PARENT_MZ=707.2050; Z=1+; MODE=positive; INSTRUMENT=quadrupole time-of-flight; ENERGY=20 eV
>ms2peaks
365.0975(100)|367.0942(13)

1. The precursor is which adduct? [2M+Na]+
2. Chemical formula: C15H22N2O3S2
3. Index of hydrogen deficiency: 6
